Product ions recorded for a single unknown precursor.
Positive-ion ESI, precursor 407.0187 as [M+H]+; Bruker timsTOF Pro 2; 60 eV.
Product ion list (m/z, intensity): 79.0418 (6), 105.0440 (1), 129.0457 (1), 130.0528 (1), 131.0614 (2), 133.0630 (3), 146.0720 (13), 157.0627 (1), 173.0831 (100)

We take [M+H]+, so the intact neutral weighs 407.0187 - 1.0073 = 406.0114 Da.
The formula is C16H15BrN4O2S (+3.7 ppm, RDBE 11).
Main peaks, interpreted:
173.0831 C9H9N4+, loss of C7H7BrO2S
146.0720 C8H8N3+, loss of C8H8BrNO2S
79.0418 C5H5N+, loss of C11H11BrN3O2S
Each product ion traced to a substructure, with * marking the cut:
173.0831 *Nc1cc(-c2ccncc2)nn1C
146.0720 *c1cc(-c2ccncc2)nn1*
79.0418 *c1ccncc1
Our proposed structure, Cc1cc(S(=O)(=O)Nc2cc(-c3ccncc3)nn2C)ccc1Br, matches the formula C16H15BrN4O2S.
